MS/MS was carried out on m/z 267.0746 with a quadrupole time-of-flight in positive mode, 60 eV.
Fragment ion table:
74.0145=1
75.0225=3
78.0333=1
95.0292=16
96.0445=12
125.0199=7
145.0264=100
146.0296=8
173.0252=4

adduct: [M+H]+
formula: C13H9F3N2O
smiles: O=C(Nc1ccncc1)c1cccc(C(F)(F)F)c1
